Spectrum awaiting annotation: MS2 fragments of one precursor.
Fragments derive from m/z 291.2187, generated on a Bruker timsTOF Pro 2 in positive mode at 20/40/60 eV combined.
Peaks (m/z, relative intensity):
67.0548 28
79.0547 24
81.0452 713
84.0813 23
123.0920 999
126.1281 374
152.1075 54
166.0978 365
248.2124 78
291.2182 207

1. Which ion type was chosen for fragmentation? [M+H]+
2. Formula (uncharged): C16H26N4O
3. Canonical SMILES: CC(C)n1ccc(CNC(=O)N2CCC(CC3CC3)C2)n1
